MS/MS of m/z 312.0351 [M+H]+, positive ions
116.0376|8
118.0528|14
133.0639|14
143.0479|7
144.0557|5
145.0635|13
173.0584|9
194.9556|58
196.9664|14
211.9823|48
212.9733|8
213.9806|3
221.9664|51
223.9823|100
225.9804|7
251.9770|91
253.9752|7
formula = C12H14BrN3O2
rdbe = 7
smiles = CC(C)OCC(=O)Nc1cc(Br)c2cc[nH]c2n1
instrument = Bruker timsTOF Pro 2
collision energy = 40 eV
ccs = 164.3
